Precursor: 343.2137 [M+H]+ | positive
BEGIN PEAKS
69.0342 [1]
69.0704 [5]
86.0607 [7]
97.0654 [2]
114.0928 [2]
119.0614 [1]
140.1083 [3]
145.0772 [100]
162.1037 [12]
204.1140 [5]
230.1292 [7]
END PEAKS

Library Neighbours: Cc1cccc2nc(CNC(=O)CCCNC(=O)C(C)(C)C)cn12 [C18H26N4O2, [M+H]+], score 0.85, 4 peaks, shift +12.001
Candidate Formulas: C19H26N4O2 (+2.5 ppm), C15H31FO7 (+3.0 ppm), C11H31ClN8S (-4.9 ppm), C14H24F2N8 (-8.1 ppm), C13H31ClN4O4 (+8.9 ppm); 33 CHNOPSFCl formulas within 10 ppm
Formula: C19H26N4O2
Smiles: Cc1cccc2nc(CNC(=O)CC(C)NC(=O)C3CCCC3)cn12
Name: 3-(cyclopentylformamido)-N-({5-methylimidazo[1,2-a]pyridin-2-yl}methyl)butanamide
Instrument: Bruker timsTOF Pro 2
Collision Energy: 40 eV
Ccs: 183.0
